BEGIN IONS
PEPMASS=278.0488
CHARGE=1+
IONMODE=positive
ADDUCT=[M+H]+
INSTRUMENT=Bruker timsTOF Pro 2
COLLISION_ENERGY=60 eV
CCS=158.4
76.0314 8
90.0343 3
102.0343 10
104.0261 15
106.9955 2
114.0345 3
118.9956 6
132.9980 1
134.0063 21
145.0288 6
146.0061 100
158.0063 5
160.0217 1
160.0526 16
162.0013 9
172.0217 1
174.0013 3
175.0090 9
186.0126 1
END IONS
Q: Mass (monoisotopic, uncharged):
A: 277.0409
Q: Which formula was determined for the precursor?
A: C13H12NO4S+
Q: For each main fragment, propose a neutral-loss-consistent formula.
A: 175.0090 C9H5NOS+, 174.0013 C9H4NOS+, 162.0013 C8H4NOS+, 158.0063 C9H4NS+, 146.0061 C8H4NS+, 104.0261 C7H4O+, 76.0314 C6H4+
Q: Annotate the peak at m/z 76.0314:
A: C6H4+
Q: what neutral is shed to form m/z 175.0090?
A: C4H7O3
Q: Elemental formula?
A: C13H11NO4S
Q: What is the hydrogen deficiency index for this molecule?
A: 9
Q: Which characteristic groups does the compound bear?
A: ester, methoxy, benzene ring, thiazole
Q: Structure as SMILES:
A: COC(=O)c1nc(-c2ccc3c(c2)OCCO3)cs1
